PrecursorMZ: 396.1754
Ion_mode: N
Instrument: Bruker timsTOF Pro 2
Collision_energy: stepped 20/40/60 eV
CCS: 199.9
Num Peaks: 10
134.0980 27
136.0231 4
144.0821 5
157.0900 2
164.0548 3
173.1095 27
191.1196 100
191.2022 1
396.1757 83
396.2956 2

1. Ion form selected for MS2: [M-H]-
2. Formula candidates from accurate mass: C22H27N3O2S (+0.7 ppm), C17H30F2NO5P (-0.7 ppm), C19H28FN3O3S (-2.2 ppm); 84 CHNOPSFCl formulas within 10 ppm
3. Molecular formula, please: C22H27N3O2S
4. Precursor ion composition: C22H26N3O2S-
5. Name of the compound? 2-(2,3,4,5-tetrahydro-1,5-benzothiazepin-5-yl)-N-{[(2,4,6-trimethylphenyl)carbamoyl]methyl}acetamide
6. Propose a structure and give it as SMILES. Cc1cc(C)cc(C)c1NC(=O)CNC(=O)CN1CCCSc2ccccc21
